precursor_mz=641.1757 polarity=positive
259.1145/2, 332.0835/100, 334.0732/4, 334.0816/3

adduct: [2M+Na]+
formula: C17H15N3OS
instrument: Bruker timsTOF Pro 2
collision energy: 20 eV
ccs: 244.4
